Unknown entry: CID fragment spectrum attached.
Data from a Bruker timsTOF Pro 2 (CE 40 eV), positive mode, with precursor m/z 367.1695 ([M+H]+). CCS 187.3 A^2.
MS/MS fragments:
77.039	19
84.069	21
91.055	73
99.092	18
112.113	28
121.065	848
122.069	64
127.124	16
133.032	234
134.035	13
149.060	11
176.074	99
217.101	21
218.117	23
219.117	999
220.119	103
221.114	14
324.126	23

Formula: C18H26N2O4S
Smiles: COc1cccc(CC(=O)N2CCN(CC3CCS(=O)(=O)C3)CC2)c1
Name: 3-({4-[2-(3-methoxyphenyl)acetyl]piperazin-1-yl}methyl)-1lambda6-thiolane-1,1-dione
